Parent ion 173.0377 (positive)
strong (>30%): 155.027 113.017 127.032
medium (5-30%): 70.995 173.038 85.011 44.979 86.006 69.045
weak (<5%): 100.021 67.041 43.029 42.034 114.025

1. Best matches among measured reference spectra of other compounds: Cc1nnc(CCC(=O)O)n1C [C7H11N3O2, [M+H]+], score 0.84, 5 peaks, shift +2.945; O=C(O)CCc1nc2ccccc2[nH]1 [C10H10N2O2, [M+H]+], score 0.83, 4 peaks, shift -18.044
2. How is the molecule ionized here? [M+H]+
3. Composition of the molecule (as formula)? C6H8N2O2S
4. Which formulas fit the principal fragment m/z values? 155.027 C6H7N2OS+; 127.032 C5H7N2S+; 113.017 C4H5N2S+; 100.021 C4H6NS+; 86.006 C3H4NS+
5. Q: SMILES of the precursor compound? c1(CCC(=O)O)csc(N)n1
6. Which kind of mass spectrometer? Orbitrap ID-X
7. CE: NCE 20/30/60 merged
